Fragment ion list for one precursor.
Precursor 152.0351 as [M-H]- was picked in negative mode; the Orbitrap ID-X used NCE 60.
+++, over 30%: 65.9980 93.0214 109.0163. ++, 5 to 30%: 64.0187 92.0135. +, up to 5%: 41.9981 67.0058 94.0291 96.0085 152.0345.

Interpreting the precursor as [M-H]- gives M = 152.0351 + 1.0073, i.e. 153.0424 Da.
Candidates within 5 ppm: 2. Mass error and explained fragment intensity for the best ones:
C5H9F2NS 0.0 ppm, 0%
C7H7NO3 -1.4 ppm, 100%
Flag: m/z 93.0214 has no C5H9F2NS-derived formula; C7H7NO3 gives C5H3NO-.
Note: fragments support C7H7NO3 best. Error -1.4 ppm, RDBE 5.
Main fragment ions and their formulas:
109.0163 C5H3NO2-, loss of C2H3O
93.0214 C5H3NO-, loss of C2H3O2
92.0135 C5H2NO-, loss of C2H4O2
64.0187 C4H2N-, loss of C3H4O3
Explained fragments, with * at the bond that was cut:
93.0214 *c1ccc(O)cn1
92.0135 *c1ccc(O)cn1
Note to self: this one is COC(=O)c1ccc(O)cn1, C7H7NO3.
